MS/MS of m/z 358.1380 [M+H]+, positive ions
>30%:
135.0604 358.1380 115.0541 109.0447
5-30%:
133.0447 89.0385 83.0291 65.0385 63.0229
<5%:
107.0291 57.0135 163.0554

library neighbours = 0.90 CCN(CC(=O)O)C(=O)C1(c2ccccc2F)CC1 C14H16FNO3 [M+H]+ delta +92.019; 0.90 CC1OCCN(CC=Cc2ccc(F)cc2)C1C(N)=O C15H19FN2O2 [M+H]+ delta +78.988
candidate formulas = C19H20FN3OS (-1.1 ppm), C16H18F3N3O3 (+2.0 ppm), C13H23Cl2F2N5 (+2.4 ppm); 40 CHNOPSFCl formulas within 5 ppm
formula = C19H20FN3OS
fragments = 135.0604 C9H8F+; 133.0447 C9H6F+; 115.0541 C9H7+; 109.0447 C7H6F+; 89.0385 C7H5+
diagnostic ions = 109.0447 = fluorobenzyl
smiles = C1C2CN(C(=O)C3(c4ccc(F)cc4)CC3)CC2CN1c1nccs1
name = 2-{5-[1-(4-fluorophenyl)cyclopropanecarbonyl]-octahydropyrrolo[3,4-c]pyrrol-2-yl}-1,3-thiazole
instrument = Orbitrap ID-X, MSn scans merged into one pseudo-MS2
collision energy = stepped or merged NCE 20/40/45/60
